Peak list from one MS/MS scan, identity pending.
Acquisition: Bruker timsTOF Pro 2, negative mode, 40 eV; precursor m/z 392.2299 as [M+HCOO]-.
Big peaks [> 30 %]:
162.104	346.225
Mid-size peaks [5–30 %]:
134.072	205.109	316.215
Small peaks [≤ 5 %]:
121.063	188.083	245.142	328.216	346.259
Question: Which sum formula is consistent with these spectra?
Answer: C18H29N5O2
Question: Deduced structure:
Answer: CC(C)(CN1CCOCC1)NC(=O)C1CCc2nnc(C3CC3)n2C1
